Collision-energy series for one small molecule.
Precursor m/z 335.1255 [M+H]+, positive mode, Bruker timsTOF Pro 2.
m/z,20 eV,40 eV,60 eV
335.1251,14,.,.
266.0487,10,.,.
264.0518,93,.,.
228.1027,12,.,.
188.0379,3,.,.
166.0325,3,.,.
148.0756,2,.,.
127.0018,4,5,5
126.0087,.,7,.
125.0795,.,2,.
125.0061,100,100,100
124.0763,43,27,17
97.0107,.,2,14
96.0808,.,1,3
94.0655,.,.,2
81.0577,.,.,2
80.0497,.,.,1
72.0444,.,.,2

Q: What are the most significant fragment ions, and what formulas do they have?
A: 264.0518 C13H14NOS2+; 125.0061 C6H5OS+; 97.0107 C5H5S+
Q: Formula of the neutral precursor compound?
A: C17H22N2OS2
Q: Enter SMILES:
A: Cc1ccc(C(=O)NC(C)C(c2cccs2)N2CCCC2)s1
